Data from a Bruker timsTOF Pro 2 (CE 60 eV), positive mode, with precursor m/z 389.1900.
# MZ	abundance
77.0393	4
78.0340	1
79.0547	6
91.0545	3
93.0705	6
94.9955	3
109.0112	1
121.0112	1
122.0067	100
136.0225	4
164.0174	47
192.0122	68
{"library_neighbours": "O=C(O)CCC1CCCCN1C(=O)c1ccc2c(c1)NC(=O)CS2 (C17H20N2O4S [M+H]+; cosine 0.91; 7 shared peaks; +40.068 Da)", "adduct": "[M+H]+", "formula": "C21H28N2O3S", "fragments": "192.0122 C9H6NO2S+, 164.0174 C8H6NOS+, 122.0067 C6H4NS+, 93.0705 C7H9+, 79.0547 C6H7+", "diagnostic_ions": "77.0393 = phenyl", "groups": "amide, lactam, thioether, benzene ring", "smiles": "C(=O)(c1ccc2c(c1)NC(=O)CS2)N(C)C1CC(OCC)C12CCCCC2"}
